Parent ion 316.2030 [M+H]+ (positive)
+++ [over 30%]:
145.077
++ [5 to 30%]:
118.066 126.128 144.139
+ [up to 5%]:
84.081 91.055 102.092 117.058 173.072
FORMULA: C18H25N3O2
FRAGMENTS: 173.072 C10H9N2O+; 145.077 C9H9N2+; 144.139 C8H18NO+; 126.128 C8H16N+
SMILES: CCC1CN(C(=O)Cc2nn(C)c3ccccc23)CC(CC)O1
INSTRUMENT: Bruker timsTOF Pro 2
COLLISION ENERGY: 40 eV
